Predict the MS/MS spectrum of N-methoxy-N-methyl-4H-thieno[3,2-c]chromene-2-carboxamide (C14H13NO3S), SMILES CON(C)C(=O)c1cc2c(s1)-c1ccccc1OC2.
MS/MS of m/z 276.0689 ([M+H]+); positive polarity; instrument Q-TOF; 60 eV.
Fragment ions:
77.0388  6 [C6H5+]; 103.0546  13; 115.0546  100; 128.0614  6; 131.0496  28; 143.0496  36; 147.0271  23 [C9H7S+]; 155.0496  6; 159.0263  5 [C10H7S+]; 185.0060  8 [C11H5OS+]; 187.0218  87 [C11H7OS+]; 189.0189  7; 244.0428  5 [C13H10NO2S+]
CCS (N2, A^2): 157.6
